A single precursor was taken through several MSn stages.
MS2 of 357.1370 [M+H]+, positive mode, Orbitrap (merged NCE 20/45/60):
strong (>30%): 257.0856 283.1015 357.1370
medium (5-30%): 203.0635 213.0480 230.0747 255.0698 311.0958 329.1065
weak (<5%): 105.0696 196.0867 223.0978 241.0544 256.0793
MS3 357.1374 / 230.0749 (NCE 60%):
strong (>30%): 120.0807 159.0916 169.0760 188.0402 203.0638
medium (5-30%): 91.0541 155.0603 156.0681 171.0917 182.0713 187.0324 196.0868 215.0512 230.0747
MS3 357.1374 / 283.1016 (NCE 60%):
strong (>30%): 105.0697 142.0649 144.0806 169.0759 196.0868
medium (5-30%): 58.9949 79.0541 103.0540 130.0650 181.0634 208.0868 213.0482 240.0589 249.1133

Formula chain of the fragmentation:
C18H21N4O2S+, minus C3H6O2 gives C15H15N4S+
So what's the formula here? C18H20N4O2S. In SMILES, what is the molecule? CCOC(=O)C(C)Sc1ncnc2c1cnn2-c1ccc(C)cc1C.
